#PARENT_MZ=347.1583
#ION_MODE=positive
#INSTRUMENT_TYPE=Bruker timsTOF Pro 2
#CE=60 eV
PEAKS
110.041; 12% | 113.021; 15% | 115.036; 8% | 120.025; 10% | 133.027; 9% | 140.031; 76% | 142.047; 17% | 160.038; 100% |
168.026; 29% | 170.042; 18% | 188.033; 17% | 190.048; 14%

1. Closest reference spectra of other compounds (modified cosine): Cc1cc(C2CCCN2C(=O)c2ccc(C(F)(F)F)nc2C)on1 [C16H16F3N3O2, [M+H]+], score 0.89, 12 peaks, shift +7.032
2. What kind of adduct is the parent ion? [M+H]+
3. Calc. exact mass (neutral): 346.1504
4. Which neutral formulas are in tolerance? C17H25F2O3P (+0.2 ppm), C11H19FN8O4 (-0.9 ppm), C16H21F3N2O3 (+1.7 ppm), C11H25ClF2N6S (-2.2 ppm); 65 CHNOPSFCl formulas within 10 ppm
5. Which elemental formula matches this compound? C16H21F3N2O3
6. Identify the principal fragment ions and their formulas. 190.048 C8H7F3NO+, 188.033 C8H5F3NO+, 160.038 C7H5F3N+
7. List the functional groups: amide; methoxy; pyridine; morpholine; trifluoromethyl
8. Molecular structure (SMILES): COCC1CN(C(=O)c2ccc(C(F)(F)F)nc2C)CC(C)(C)O1
